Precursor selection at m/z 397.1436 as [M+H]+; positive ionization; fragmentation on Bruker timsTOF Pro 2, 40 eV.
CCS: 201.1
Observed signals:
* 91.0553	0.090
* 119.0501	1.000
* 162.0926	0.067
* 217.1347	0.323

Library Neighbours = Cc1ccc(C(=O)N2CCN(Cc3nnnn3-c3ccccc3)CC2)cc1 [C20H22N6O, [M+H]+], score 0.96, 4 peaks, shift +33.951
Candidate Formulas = C21H21ClN4O2 (+2.6 ppm), C16H21ClF4N4O (+5.9 ppm), C10H23ClF2N6O6 (+7.0 ppm), C13H22F2N6O4S (-7.1 ppm), C18H22ClF5N2 (-7.2 ppm); 159 CHNOPSFCl formulas within 10 ppm
Formula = C21H21ClN4O2
Fragments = 162.0926 C10H12NO+, 119.0501 C8H7O+, 91.0553 C7H7+
Smiles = Cc1ccc(C(=O)N2CCN(Cc3nnc(-c4ccccc4Cl)o3)CC2)cc1
